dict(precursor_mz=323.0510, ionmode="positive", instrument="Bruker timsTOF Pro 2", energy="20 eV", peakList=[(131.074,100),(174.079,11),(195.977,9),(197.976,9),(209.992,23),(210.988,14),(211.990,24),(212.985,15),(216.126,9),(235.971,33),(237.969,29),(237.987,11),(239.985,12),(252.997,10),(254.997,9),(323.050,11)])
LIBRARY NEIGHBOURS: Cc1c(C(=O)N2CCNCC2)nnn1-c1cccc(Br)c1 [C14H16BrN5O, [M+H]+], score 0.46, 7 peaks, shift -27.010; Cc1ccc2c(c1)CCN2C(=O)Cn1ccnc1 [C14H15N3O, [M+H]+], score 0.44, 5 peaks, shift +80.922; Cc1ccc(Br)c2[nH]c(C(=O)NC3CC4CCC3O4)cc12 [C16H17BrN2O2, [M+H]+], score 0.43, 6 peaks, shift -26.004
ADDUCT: [M+H]+
FORMULA: C13H15BrN4O
SMILES: Cc1c(C(=O)NC(C)C)nnn1-c1cccc(Br)c1
